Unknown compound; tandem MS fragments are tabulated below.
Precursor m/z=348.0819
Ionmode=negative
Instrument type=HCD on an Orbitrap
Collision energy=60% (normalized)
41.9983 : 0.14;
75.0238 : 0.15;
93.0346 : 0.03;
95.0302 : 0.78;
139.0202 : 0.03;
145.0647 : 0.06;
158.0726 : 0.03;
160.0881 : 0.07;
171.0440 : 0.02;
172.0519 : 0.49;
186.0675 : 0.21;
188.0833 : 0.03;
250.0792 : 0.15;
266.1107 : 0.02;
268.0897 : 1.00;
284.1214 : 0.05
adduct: [M-H]-
fragments: 268.0897 C15H11FN3O-, 250.0792 C15H9FN3-, 95.0302 C6H4F-, 75.0238 C6H3-, 41.9983 CNO-
diagnostic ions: 41.9983 = cyanate
formula: C16H16FN3O3S
smiles: Cc1cc2c(cc1NC(=O)c1cccc(F)c1)N(C)S(=O)(=O)N2C
